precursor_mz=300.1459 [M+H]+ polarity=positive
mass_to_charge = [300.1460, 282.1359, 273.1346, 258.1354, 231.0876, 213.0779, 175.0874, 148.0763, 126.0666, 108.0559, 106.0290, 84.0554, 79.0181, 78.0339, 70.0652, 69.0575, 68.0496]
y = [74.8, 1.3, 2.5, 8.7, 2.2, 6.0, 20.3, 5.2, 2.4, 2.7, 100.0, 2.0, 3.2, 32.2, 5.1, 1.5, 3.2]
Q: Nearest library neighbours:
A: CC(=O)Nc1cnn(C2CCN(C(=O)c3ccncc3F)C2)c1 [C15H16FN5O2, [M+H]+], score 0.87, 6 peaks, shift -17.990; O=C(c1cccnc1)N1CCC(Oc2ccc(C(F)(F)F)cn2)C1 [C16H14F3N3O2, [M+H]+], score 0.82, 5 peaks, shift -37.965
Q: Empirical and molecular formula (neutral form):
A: C15H17N5O2
Q: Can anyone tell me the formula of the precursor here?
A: C15H18N5O2+
Q: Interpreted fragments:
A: 258.1354 C13H16N5O+, 213.0779 C11H9N4O+, 175.0874 C10H11N2O+, 148.0763 C9H10NO+, 106.0290 C6H4NO+, 78.0339 C5H4N+, 70.0652 C4H8N+, 68.0496 C4H6N+
Q: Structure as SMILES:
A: CC(=O)Nc1ccn(C2CCN(Cc3ccc(C#N)o3)C2)n1
Q: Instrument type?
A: Bruker timsTOF Pro 2
Q: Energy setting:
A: 20/40/60 eV combined
Q: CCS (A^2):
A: 166.9
